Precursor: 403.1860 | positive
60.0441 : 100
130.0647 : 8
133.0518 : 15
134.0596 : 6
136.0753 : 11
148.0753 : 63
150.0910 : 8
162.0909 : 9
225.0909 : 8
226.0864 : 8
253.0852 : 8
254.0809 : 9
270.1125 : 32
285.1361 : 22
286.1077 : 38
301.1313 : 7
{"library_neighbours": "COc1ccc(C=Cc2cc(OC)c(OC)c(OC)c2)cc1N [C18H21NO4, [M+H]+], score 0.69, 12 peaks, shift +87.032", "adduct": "[M+H]+", "formula": "C21H26N2O6", "fragments": "285.1361 C17H19NO3+; 270.1125 C16H16NO3+; 253.0852 C16H13O3+; 150.0910 C9H12NO+; 148.0753 C9H10NO+; 133.0518 C8H7NO+; 130.0647 C9H8N+; 60.0441 C2H6NO+", "class": "Phenylpropanoids and polyketides / Stilbenes", "groups": "amide; alcohol; methoxy; primary amine; benzene ring", "smiles": "COc1ccc(C=Cc2cc(OC)c(OC)c(OC)c2)cc1NC(=O)C(N)CO", "name": "Ombrabulin", "instrument": "Orbitrap ID-X", "collision_energy": "NCE 60%"}
